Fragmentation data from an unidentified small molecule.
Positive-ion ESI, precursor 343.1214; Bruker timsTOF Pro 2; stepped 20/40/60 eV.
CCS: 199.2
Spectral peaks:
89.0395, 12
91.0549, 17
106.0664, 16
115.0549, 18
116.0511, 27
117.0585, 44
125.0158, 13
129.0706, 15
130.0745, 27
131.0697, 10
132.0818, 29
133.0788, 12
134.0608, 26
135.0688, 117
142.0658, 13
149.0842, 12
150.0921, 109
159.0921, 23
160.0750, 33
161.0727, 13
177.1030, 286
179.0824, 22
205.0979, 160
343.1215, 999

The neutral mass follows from [M+H]+ as 343.1214 - 1.0073 = 342.1141 Da.
Candidate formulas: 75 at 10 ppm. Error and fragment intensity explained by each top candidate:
C14H16F2N4O4 +0.5 ppm, 100%
C19H19ClN2O2 +1.8 ppm, 99%
C17H15FN4O3 +3.8 ppm, 100%
Peak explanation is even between C19H19ClN2O2 and C14H16F2N4O4. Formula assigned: C19H19ClN2O2 (+1.8 ppm, RDBE 11).
Key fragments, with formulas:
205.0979 C11H13N2O2+, loss of C8H7Cl
177.1030 C10H13N2O+, loss of C9H7ClO
160.0750 C10H10NO+, loss of C9H10ClNO
117.0585 C8H7N+, loss of C11H13ClNO2
Solution: 6-cyclopropyl-2-oxo-N-[(1r,3r)-3-(4-chlorophenyl)cyclobutyl]-1,2-dihydropyridine-4-carboxamide (C19H19ClN2O2), SMILES O=C(NC1CC(c2ccc(Cl)cc2)C1)c1cc(C2CC2)[nH]c(=O)c1.
